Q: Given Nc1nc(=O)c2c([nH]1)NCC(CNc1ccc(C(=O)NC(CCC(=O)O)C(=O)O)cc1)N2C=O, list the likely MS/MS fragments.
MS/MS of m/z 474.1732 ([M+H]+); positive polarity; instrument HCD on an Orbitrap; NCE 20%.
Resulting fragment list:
Strong, above 30% of base peak: 327.1203 [C15H15N6O3+]. Medium, 5-30%: 345.1308 [C15H17N6O4+]. Weak, below 5%: 166.0720 [C6H8N5O+] 167.0750.
